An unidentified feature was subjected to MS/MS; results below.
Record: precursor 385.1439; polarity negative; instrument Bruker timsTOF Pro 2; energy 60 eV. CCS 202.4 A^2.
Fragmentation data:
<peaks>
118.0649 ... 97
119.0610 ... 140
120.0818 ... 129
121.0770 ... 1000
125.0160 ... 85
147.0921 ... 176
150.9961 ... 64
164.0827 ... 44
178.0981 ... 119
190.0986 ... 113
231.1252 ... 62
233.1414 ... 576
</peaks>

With [M-H]- as the ion type, we get M = 385.1439 + 1.0073 = 386.1512.
Of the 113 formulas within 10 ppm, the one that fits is C20H23ClN4O2 (+0.6 ppm, RDBE 11).
Subformula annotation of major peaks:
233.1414 C12H17N4O-, loss of C8H5ClO
190.0986 C10H12N3O-, loss of C10H10ClNO
178.0981 C9H12N3O-, loss of C11H10ClNO
150.9961 C8H4ClO-, loss of C12H18N4O
125.0160 C7H6Cl-, loss of C13H16N4O2
121.0770 C7H9N2-, loss of C13H13ClN2O2
120.0818 C8H10N-, loss of C12H12ClN3O2
119.0610 C7H7N2-, loss of C13H15ClN2O2
118.0649 C8H8N-, loss of C12H14ClN3O2
These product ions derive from O=C(Cc1ccc(Cl)cc1)N1CCN(C(=O)c2[nH]nc3c2CCCC3)CC1, molecular formula C20H23ClN4O2.
